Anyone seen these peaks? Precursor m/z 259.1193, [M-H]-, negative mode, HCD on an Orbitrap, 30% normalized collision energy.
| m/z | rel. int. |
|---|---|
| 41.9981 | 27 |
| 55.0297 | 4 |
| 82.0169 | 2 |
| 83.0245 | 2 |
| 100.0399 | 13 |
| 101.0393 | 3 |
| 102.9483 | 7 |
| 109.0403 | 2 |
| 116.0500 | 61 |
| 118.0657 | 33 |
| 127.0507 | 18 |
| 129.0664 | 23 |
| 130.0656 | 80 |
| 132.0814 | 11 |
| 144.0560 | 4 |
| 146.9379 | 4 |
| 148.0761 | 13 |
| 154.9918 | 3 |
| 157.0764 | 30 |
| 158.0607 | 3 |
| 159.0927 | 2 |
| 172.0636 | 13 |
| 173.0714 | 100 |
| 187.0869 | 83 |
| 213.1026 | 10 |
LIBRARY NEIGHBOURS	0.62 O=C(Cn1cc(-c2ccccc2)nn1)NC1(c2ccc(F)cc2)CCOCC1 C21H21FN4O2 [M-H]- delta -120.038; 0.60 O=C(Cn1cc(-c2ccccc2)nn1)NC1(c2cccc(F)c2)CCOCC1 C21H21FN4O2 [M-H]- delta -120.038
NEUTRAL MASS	260.1273
FORMULA	C13H16N4O2
FRAGMENTS	144.0560 C8H6N3-; 100.0399 C4H6NO2-; 41.9981 CNO-
RDBE	8
SMILES	CC(O)CNC(=O)Cn1cc(-c2ccccc2)nn1
